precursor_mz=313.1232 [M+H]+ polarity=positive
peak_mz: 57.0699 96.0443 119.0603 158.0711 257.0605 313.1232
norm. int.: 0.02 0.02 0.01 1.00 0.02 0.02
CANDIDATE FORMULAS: C15H16N6S (+0.7 ppm), C10H19F2N4O3P (-1.2 ppm), C13H18FN4O2P (+2.5 ppm), C10H20N2O9 (-3.1 ppm); 25 CHNOPSFCl formulas within 5 ppm
FORMULA: C15H16N6S
SMILES: n1nc2sc(C(C)(C)C)nn2c1-c1c(C)nc2ccccn12
INSTRUMENT: Orbitrap ID-X
COLLISION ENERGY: NCE 60
